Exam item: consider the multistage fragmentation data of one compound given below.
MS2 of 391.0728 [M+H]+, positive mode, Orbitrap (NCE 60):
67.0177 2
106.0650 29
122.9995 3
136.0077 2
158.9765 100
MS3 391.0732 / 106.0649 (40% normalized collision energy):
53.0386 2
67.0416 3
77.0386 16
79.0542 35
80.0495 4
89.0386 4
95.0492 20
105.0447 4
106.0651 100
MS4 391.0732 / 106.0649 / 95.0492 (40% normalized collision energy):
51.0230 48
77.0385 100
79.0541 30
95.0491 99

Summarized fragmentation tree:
C18H17Cl2N4O2+, minus C11H9Cl2N3O2 gives C7H8N+
Best-fit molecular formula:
C18H16Cl2N4O2
Structure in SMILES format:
Cc1c(C(=O)Nc2ccc(CO)cc2)nnn1Cc1ccc(Cl)c(Cl)c1
What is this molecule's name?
SCD inhibitor 1
